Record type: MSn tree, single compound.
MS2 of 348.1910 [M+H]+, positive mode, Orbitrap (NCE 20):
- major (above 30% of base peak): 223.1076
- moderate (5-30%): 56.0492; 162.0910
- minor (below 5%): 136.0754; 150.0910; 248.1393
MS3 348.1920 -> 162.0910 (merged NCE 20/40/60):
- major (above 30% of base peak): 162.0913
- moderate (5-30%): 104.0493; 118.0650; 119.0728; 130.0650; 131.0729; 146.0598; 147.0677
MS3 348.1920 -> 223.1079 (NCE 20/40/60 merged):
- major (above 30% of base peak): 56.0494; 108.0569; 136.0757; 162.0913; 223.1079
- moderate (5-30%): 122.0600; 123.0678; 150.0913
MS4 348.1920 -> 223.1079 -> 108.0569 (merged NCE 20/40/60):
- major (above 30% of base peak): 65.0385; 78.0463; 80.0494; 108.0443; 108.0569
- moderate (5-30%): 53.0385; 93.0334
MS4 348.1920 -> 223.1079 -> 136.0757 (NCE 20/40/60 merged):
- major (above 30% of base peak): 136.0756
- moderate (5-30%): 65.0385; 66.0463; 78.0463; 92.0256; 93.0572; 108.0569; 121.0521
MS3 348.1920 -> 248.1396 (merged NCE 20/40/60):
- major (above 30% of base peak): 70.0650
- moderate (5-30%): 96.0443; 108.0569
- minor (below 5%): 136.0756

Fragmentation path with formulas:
C18H26N3O4+ -(C8H14N2O3)-> C10H12NO+
C18H26N3O4+ -(C7H11NO)-> C11H15N2O3+ -(C4H7N2O2)-> C7H8O+
C18H26N3O4+ -(C7H11NO)-> C11H15N2O3+ -(C3H5NO2)-> C8H10NO+
C18H26N3O4+ -(C5H8O2)-> C13H18N3O2+
1. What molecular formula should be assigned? C18H25N3O4
2. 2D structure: COc1ccc(N2CC(CNC(=O)NC3CCCCC3)OC2=O)cc1
